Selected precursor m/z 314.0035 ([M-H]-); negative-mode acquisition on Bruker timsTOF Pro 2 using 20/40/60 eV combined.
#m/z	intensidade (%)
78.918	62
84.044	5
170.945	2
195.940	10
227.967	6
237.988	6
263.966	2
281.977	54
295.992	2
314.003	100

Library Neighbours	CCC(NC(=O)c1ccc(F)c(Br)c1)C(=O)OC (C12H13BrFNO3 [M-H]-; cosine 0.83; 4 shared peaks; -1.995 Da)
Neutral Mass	315.0106
Formula	C12H14BrNO4
Fragments	281.977 C11H9BrNO3-, 237.988 C10H9BrNO-, 227.967 C8H7BrNO2-, 195.940 C7H3BrNO-, 78.918 Br-
Groups	carboxylic acid; amide; methoxy; benzene ring; aryl bromide
Smiles	COc1cc(Br)ccc1C(=O)NCCCC(=O)O
